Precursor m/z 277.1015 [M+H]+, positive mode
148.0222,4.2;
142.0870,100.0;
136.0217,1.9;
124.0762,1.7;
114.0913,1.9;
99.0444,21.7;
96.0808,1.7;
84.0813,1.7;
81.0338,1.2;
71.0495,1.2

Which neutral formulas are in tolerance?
C14H16N2O2S (+3.5 ppm), C16H14F2O2 (-7.1 ppm), C9H16F4N2OS (+8.2 ppm); 37 CHNOPSFCl formulas within 10 ppm
Which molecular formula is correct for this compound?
C14H16N2O2S
Canonical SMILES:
O=C(O)C1CCCN(Cc2nc3ccccc3s2)C1
Which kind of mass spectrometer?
Bruker timsTOF Pro 2
CE:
40 eV
CCS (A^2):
160.1
